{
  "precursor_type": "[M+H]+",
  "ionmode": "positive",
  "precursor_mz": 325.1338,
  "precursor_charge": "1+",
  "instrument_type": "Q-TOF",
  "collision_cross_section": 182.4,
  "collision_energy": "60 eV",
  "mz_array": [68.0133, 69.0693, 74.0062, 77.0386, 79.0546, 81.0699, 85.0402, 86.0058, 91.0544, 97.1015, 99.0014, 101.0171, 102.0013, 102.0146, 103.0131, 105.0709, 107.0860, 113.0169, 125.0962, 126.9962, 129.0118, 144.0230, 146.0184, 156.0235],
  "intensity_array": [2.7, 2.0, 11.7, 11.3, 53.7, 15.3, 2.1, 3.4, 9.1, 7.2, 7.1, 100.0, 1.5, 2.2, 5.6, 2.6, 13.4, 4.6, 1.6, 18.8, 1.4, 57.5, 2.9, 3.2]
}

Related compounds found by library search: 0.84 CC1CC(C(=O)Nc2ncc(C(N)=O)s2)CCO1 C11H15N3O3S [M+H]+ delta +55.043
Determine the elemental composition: C14H20N4O3S
Exercise: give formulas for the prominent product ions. 144.0230 C4H6N3OS+, 101.0171 C3H5N2S+, 79.0546 C6H7+
Connectivity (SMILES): NC(=O)c1cnc(NC(=O)CNC(=O)CCC2CCCC2)s1
